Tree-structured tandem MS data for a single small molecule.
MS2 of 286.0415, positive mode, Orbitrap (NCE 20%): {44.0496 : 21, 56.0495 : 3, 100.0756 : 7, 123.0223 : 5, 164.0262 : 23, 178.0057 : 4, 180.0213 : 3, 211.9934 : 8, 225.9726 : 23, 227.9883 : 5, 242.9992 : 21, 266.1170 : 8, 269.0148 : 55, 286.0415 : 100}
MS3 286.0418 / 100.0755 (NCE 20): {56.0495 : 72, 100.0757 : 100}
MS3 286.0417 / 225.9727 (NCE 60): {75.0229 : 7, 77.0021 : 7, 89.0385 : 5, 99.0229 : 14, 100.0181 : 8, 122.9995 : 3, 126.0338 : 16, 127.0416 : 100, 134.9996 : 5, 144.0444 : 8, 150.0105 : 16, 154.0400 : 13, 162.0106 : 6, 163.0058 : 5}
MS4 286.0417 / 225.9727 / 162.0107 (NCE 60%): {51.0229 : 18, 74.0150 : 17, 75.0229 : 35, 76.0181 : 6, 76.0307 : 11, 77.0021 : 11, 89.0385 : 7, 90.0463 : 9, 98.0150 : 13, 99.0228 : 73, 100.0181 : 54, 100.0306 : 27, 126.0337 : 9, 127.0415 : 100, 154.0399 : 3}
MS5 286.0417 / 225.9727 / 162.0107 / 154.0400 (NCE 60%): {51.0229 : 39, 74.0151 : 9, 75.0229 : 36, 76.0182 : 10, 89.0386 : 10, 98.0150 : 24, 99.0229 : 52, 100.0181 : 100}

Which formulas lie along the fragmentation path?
C11H13ClN3O2S+, minus C2H8N2 gives C9H5ClNO2S+, minus O2S gives C9H5ClN+
1. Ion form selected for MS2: [M+H]+
2. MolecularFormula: C11H12ClN3O2S
3. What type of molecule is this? Isoquinolines and derivatives
4. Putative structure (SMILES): NCCNS(=O)(=O)c1ccc(Cl)c2ccncc12
